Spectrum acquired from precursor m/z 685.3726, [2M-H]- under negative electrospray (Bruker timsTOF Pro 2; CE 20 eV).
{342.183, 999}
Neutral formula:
C19H25N3O3
